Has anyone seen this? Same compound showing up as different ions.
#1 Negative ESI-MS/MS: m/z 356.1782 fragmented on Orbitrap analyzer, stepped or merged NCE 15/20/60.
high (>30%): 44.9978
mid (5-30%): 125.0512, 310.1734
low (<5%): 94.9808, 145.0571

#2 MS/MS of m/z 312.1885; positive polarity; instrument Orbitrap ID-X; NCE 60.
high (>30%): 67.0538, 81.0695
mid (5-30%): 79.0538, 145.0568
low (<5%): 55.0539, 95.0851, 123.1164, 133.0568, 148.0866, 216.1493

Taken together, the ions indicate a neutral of 311.1800 from 356.1782 as [M+HCOO]-; 311.1812 from 312.1885 as [M+H]+.
Neutral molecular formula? C16H23F2N3O
Identify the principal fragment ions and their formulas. from the [M+H]+ precursor, 145.0568 C6H7F2N2+, 123.1164 C9H15+, 81.0695 C6H9+, 79.0538 C6H7+, 67.0538 C5H7+
Putative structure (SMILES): C12CCC(C1)C(C(C)NC(=O)Cn1nc(C(F)F)cc1C)C2
